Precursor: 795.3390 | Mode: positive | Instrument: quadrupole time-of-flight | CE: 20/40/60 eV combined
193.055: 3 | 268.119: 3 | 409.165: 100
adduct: [2M+Na]+
formula: C20H23FN4O3
